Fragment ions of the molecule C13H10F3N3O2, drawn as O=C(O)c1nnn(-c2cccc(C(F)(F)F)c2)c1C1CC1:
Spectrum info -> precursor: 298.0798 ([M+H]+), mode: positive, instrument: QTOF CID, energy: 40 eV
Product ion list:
128.0626: 0.04
143.0734: 0.03
145.0266: 0.18 (C7H4F3+)
154.0655: 0.20
155.0732: 0.18
172.0378: 0.05
172.0563: 0.03
176.0305: 0.03
177.0517: 0.10
184.0563: 0.05
196.0383: 0.06
198.0530: 0.05
203.0542: 0.04
204.0623: 0.09
212.0691: 1.00
224.0684: 0.04
CCS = 161.9
